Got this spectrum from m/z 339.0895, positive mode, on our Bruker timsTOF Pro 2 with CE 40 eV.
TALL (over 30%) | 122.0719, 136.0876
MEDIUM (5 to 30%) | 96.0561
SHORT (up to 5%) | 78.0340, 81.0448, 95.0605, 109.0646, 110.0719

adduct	[M+H]+
formula	C15H13F3N4S
smiles	Cc1nnc(CSc2ccc(C#N)c(C(F)(F)F)c2)n1C1CC1
